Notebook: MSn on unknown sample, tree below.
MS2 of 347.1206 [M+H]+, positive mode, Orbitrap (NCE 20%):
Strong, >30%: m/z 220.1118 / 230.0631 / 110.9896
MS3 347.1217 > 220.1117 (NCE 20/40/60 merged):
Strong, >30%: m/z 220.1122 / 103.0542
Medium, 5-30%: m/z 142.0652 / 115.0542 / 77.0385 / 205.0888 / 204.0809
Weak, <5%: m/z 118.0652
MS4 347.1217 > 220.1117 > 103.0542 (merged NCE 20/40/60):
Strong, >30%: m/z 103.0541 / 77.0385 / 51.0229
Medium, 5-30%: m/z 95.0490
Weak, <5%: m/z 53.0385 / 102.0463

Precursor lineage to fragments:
C21H19N2OS+ -(C5H5NOS)-> C16H14N+ -(C8H7N)-> C8H7+
{"formula": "C21H18N2OS", "name": "N-[2-(1H-indol-3-yl)-2-phenylethyl]thiophene-2-carboxamide", "smiles": "O=C(NCC(c1ccccc1)c1c[nH]c2ccccc12)c1cccs1"}
